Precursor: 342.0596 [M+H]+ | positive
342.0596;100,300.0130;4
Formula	C17H16BrN3
Neutral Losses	C3H6 (propene) to 300.0130
Smiles	CC(C)Nc1nc(-c2ccc(Br)cc2)nc2ccccc12
Instrument	Orbitrap ID-X
Collision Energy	NCE 20
